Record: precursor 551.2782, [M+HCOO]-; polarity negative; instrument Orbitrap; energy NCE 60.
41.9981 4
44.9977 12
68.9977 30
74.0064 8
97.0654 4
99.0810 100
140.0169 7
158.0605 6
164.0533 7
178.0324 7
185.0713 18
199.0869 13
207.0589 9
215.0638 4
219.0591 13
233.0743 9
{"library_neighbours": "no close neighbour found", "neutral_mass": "506.2814", "formula": "C27H42N2O5S", "fragments": "41.9981 CNO-", "diagnostic_ions": "41.9981 = cyanate", "name": "Ixabepilone", "smiles": "CC(=Cc1csc(C)n1)C1CC2OC2(C)CCCC(C)C(O)C(C)C(=O)C(C)(C)C(O)CC(=O)N1"}
